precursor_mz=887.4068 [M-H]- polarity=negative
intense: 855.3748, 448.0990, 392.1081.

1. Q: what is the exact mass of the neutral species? 888.4134
2. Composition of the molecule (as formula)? C49H54F2N8O6
3. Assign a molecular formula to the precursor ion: C49H53F2N8O6-
4. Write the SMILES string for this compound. COC(=O)NC(C(=O)N1CC2(CC2)CC1c1ncc(-c2ccc3c(c2)C(F)(F)c2cc(-c4ccc5nc(C6C7CCC(C7)N6C(=O)C(NC(=O)OC)C(C)C)[nH]c5c4)ccc2-3)[nH]1)C(C)C
5. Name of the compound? Ledipasvir
6. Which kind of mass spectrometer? Orbitrap ID-X
7. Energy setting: NCE 20%
